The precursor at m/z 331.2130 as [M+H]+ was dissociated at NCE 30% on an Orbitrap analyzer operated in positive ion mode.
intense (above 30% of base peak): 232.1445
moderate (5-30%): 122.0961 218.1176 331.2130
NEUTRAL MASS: 330.2056
FORMULA: C18H26N4O2
FRAGMENTS: 232.1445 C13H18N3O+; 122.0961 C8H12N+
RDBE: 8
GROUPS: amide; tertiary amine; pyrrolidine
SMILES: O=C(CN1CC2CCCC2(c2nnc(C3CC3)o2)C1)NCC1CC1
